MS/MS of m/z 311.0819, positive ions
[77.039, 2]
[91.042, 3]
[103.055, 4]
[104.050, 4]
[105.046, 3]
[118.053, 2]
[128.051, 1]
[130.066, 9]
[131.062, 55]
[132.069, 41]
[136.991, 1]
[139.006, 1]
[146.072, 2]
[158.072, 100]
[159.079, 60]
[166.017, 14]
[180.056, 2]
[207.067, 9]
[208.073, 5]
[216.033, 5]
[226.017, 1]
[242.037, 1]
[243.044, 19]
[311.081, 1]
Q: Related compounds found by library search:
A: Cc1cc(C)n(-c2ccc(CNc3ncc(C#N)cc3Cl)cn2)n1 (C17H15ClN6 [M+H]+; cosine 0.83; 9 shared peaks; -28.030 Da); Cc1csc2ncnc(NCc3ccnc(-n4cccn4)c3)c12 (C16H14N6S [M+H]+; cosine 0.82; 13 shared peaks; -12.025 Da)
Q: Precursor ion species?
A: [M+H]+
Q: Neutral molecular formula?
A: C15H11ClN6
Q: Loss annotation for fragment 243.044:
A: C3H4N2
Q: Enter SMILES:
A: N#Cc1cnc(NCc2ccc(-n3cccn3)nc2)c(Cl)c1
Q: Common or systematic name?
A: 5-chloro-6-({[6-(1H-pyrazol-1-yl)pyridin-3-yl]methyl}amino)pyridine-3-carbonitrile
Q: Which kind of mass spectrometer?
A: Bruker timsTOF Pro 2
Q: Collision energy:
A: 40 eV
